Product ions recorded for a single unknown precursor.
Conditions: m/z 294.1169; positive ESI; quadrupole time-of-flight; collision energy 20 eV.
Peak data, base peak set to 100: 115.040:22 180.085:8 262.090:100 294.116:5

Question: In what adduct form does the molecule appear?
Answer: [M+H]+
Question: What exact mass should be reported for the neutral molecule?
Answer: 293.1086
Question: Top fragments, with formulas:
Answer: 262.090 C14H16NO2S+; 180.085 C10H14NS+; 115.040 C5H7O3+
Question: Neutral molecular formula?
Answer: C15H19NO3S
Question: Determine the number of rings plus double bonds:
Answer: 7
Question: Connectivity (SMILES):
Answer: S1CC(C)CN(C(=O)CCC(=O)OC)c2ccccc21
